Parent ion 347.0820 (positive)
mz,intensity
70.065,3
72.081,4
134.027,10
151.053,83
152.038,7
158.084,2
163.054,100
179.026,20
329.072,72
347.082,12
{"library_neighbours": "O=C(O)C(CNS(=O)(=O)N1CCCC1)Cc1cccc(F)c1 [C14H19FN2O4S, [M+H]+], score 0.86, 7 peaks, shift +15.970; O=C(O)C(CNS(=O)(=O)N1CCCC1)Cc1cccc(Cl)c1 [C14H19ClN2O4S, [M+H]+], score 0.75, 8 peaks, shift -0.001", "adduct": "[M+H]+", "candidate_formulas": "C10H18O13 (0.0 ppm), C14H19ClN2O4S (-2.0 ppm), C11H19FO9S (+3.9 ppm), C10H12ClF5N6 (+4.4 ppm); 58 CHNOPSFCl formulas within 5 ppm", "formula": "C14H19ClN2O4S", "fragments": "329.072 C14H18ClN2O3S+; 163.054 C5H11N2O2S+; 151.053 C4H11N2O2S+", "smiles": "O=C(O)C(CNS(=O)(=O)N1CCCC1)Cc1ccc(Cl)cc1", "instrument": "Orbitrap ID-X", "collision_energy": "NCE 15%"}
